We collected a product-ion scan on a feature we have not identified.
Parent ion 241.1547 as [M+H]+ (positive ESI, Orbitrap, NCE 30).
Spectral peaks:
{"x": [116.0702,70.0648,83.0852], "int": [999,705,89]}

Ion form [M+H]+; neutral M computed as 241.1547 - 1.0073 = 240.1474.
Considering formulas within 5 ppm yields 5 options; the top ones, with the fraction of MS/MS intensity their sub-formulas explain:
C12H20N2O3 +0.1 ppm, 100%
C10H22F2N2S +1.0 ppm, 44%
C6H21N6O2P +4.4 ppm, 100%
Tie-break: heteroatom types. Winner C12H20N2O3 (+0.1 ppm, RDBE 4); runner-up C6H21N6O2P needs more element kinds.
Proposed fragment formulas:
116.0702 C5H10NO2+, loss of C7H11NO
83.0852 C6H11+, loss of C6H10N2O3
70.0648 C4H8N+, loss of C8H13NO3; pyrrolinium (proline/pyrrolidine immonium)
Bond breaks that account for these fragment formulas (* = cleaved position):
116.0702 *N1CCCC1C(=O)O
83.0852 *C1CCCCC1
70.0648 *C1CCCN1*
The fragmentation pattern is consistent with C1(C(=O)O)CCCN1C(=O)NC1CCCCC1, formula C12H20N2O3.
